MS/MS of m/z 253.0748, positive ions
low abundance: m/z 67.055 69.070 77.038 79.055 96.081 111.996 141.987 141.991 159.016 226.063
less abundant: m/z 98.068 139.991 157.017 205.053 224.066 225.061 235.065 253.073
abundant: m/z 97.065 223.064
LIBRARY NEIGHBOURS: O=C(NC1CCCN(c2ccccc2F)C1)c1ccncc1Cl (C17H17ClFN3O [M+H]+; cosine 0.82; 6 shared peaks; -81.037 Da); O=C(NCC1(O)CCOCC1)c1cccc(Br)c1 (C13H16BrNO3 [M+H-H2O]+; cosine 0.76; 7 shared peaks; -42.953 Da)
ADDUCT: [M+H-H2O]+
CANDIDATE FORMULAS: C8H8F2N8O (-3.1 ppm), C12H15ClN2O3 (+3.6 ppm), C10H11FN4O4 (+6.1 ppm), C12H15ClF4 (-6.5 ppm), C15H11FN2O2 (-8.8 ppm); 29 CHNOPSFCl formulas within 10 ppm
FORMULA: C12H15ClN2O3
SMILES: O=C(NCC1(O)CCOCC1)c1ccc(Cl)cn1
INSTRUMENT: Bruker timsTOF Pro 2
COLLISION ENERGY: 20 eV
CCS: 153.2
